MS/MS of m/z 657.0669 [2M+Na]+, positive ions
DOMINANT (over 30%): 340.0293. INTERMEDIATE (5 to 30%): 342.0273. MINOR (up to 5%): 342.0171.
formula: C12H15NO5S2
instrument: Bruker timsTOF Pro 2
collision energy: 40 eV
ccs: 238.9
